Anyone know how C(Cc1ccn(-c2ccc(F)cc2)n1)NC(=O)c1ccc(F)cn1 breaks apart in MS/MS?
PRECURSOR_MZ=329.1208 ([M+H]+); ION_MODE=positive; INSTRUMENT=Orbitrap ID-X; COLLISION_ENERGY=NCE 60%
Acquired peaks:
- 30-100%: 189.0823 [C11H10FN2+]	114.0347	109.0445 [C7H6F+]
- 5-30%: 122.0398	162.0712	148.0555	136.0555	68.0491	137.0507 [C7H6FN2+]	115.0540	54.0336 [C3H4N+]	135.0603
